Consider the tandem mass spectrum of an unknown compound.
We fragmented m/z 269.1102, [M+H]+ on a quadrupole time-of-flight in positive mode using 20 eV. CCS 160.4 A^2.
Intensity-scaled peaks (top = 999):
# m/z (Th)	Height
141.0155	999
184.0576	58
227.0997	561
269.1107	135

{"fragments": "227.0997 C11H13F2N2O+, 184.0576 C9H8F2NO+, 141.0155 C7H3F2O+", "formula": "C13H14F2N2O2", "groups": "amide; benzene ring; piperazine; aryl fluoride", "smiles": "O=C(C)N1CCN(C(=O)c2ccc(F)cc2F)CC1"}
